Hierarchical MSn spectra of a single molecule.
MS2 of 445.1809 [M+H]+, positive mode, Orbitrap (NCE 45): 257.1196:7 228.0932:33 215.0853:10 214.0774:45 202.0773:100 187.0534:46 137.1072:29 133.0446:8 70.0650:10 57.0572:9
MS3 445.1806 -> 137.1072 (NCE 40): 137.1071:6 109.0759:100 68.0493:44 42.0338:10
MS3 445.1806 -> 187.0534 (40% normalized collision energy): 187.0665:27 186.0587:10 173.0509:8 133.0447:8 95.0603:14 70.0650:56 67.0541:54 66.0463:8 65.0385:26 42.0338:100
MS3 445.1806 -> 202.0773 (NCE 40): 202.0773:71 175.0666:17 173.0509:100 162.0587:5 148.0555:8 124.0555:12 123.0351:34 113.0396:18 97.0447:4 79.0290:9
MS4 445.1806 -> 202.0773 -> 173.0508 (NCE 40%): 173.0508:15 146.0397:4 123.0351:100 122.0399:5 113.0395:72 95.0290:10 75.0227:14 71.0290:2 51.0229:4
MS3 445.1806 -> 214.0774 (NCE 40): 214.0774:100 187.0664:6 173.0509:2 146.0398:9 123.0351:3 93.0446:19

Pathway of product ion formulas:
C21H26FN6O2S+ -(C14H15FN4)-> C7H11N2O2S+
C21H26FN6O2S+ -(C10H17N3O2S)-> C11H9FN3+ -(CH3N)-> C10H6FN2+
C21H26FN6O2S+ -(C9H17N3O2S)-> C12H9FN3+
Q: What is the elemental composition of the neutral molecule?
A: C21H25FN6O2S
Q: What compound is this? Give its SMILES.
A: CCn1nc(C)c(S(=O)(=O)N(C)C2CN(c3ccc(-c4ccc(F)cc4)nn3)C2)c1C
